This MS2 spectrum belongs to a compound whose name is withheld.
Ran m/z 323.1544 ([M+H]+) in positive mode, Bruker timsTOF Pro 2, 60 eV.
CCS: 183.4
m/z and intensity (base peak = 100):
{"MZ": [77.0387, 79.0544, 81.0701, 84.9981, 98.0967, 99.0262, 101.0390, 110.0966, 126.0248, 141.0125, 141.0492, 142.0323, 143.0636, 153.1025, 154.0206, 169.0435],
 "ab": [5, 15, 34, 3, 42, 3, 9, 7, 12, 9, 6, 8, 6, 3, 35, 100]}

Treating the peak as [M+H]+ leaves a neutral of 323.1544 - 1.0073 = 322.1471 Da.
39 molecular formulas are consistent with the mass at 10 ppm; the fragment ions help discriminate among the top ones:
C12H23FN4O3S -1.1 ppm, 97%
C15H22N4O2S +2.4 ppm, 100%
C13H27N2O3PS -2.7 ppm, 97%
C14H24ClFN2O3 +3.6 ppm, 93%
C10H23ClN8S +5.1 ppm, 97%
Fragment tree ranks C15H22N4O2S first (+2.4 ppm, RDBE 7).
Fragment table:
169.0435 C7H9N2OS+, loss of C8H14N2O
154.0206 C6H6N2OS+, loss of C9H17N2O
141.0125 C5H5N2OS+, loss of C10H18N2O
126.0248 C5H6N2S+, loss of C10H17N2O2
98.0967 C6H12N+, loss of C9H11N3O2S
81.0701 C6H9+, loss of C9H14N4O2S
79.0544 C6H7+, loss of C9H16N4O2S
Fragment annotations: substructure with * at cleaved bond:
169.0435 *C(=O)Nc1nc(CC)c(C)s1
141.0125 *C(=O)Nc1nc(*)c(C)s1
98.0967 *NC1CCCCC1*
81.0701 *C1CCCCC1*
Answer: C15H22N4O2S, CCc1nc(NC(=O)N2CC(=O)NC3CCCCC32)sc1C
